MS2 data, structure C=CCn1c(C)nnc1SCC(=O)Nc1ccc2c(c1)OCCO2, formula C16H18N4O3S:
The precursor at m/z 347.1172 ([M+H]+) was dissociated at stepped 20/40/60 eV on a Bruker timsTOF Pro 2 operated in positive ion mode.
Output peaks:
Small peaks, up to 5%: [108.045 [C6H6NO+], 128.028 [C4H6N3S+], 137.060 [C8H9O2+], 151.063, 162.055 [C9H8NO2+], 175.064, 190.050 [C10H8NO3+], 192.066 [C10H10NO3+], 329.107 [C16H17N4O2S+]]
Mid-size peaks, 5 to 30%: [164.071 [C9H10NO2+], 168.060 [C7H10N3S+]]
Big peaks, over 30%: [196.055 [C8H10N3OS+], 347.118 [C16H19N4O3S+]]
